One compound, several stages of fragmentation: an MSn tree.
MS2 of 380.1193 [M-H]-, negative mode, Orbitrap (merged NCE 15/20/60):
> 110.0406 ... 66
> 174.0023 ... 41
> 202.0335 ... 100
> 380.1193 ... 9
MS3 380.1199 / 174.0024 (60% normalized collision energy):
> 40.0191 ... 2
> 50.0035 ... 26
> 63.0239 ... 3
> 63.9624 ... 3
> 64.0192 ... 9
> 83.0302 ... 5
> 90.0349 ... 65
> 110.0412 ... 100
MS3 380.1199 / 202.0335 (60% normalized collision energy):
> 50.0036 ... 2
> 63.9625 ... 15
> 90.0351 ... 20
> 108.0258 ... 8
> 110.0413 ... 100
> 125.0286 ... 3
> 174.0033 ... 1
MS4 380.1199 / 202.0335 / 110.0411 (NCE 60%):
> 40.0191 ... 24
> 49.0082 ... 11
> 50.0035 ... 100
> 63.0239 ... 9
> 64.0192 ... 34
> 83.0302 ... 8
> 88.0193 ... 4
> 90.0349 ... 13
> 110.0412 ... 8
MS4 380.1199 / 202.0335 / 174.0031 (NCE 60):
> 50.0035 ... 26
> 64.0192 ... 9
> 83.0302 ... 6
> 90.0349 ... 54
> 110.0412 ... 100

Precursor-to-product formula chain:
C16H19FN5O3S-, minus C7H15FN4O2 gives C9H4NOS-
Predicted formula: C16H20FN5O3S
What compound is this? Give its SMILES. CCS(=O)(=O)c1cc(F)ccc1NC(=O)NC1CCCn2nc(C)nc21
